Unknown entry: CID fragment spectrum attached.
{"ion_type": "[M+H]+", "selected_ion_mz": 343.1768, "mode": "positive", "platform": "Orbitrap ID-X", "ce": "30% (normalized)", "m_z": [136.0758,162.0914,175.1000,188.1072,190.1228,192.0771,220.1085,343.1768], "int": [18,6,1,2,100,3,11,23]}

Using [M+H]+, the arithmetic 343.1768 - 1.0073 gives 342.1695 Da for M.
Mass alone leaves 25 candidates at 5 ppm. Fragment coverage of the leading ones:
C18H22N4O3 +1.0 ppm, 100%
C15H23FN4O4 -2.4 ppm, 100%
C13H23ClN8O +3.5 ppm, 100%
Tied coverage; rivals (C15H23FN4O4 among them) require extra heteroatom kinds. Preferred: C18H22N4O3, +1.0 ppm, RDBE 10.
Breaking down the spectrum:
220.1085 C11H14N3O2+, loss of C7H9NO
192.0771 C9H10N3O2+, loss of C9H13NO
190.1228 C12H16NO+, loss of C6H7N3O2
162.0914 C10H12NO+, loss of C8H11N3O2
136.0758 C8H10NO+, loss of C10H13N3O2
Formula C18H22N4O3 - structure O=c1ccc(C(=O)NC2CCN(c3ccccc3OC)CC2)nn1C.
